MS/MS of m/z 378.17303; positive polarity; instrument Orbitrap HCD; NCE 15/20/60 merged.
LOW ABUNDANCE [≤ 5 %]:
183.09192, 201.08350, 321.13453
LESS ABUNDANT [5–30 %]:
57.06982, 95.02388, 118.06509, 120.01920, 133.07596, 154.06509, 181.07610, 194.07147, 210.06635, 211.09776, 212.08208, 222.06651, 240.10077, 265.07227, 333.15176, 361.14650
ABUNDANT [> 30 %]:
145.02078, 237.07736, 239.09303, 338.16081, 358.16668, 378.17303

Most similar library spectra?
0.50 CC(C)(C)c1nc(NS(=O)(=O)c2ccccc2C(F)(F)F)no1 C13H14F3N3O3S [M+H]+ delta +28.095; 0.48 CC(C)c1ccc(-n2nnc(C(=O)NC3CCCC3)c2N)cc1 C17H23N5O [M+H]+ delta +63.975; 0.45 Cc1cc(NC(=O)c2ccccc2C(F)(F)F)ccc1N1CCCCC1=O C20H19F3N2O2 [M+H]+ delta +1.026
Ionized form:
[M+H]+
Molecular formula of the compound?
C18H21F2N5O2
What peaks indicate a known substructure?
57.06982 = butyl cation
Structure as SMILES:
CC(C)Cn1ncc(C(=O)Nc2ccc3c(c2)CCN3C(N)=O)c1C(F)F
